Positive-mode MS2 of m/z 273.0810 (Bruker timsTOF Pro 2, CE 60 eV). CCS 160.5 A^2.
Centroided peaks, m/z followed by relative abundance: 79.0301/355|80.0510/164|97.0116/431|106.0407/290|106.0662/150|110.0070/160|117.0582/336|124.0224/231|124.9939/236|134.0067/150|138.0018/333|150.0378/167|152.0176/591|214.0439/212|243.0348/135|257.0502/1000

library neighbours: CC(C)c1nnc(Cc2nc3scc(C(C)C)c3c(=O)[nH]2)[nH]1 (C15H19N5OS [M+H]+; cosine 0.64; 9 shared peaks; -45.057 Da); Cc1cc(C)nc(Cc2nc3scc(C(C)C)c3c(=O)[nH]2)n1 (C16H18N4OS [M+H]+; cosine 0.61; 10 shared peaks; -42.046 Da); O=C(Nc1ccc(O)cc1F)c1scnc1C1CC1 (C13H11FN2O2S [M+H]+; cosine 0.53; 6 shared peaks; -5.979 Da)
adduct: [M+H]+
formula: C13H12N4OS
precursor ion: C13H13N4OS+
fragments: 257.0502 C12H9N4OS+; 243.0348 C11H7N4OS+; 79.0301 C4H3N2+
rdbe: 10
smiles: CC(C)c1csc2nc(-c3ccncn3)[nH]c(=O)c12
